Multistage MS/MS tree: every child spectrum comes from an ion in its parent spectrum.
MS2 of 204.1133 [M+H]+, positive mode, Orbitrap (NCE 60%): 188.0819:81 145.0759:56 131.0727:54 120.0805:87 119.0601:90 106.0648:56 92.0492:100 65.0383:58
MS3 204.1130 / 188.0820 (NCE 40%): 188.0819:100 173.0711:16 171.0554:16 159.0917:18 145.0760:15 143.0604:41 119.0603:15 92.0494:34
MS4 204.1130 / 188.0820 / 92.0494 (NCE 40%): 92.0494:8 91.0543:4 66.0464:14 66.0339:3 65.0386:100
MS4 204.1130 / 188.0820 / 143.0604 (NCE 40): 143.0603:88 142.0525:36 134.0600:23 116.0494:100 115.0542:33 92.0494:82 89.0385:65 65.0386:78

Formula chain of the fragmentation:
C11H14N3O+, minus CH4 gives C10H10N3O+, minus C4H4N2O gives C6H6N+
C11H14N3O+, minus CH4 gives C10H10N3O+, minus CH3NO gives C9H7N2+
FORMULA: C11H13N3O
CLASS: Benzenoids > Benzene and substituted derivatives > Aniline and substituted anilines
SMILES: CC1CC(=O)NN=C1c1ccc(N)cc1
